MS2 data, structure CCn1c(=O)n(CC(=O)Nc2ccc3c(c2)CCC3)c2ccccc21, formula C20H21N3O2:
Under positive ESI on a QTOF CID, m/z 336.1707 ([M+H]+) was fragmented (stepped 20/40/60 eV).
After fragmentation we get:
(175.0872,1000) "C10H11N2O+"
(119.0610,315) "C7H7N2+"
(203.0821,234) "C11H11N2O2+"
(147.0559,139) "C8H7N2O+"
(147.0925,28) "C9H11N2+"
(336.1720,25) "C20H22N3O2+"
(92.0497,25) "C6H6N+"
CCS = 187.8
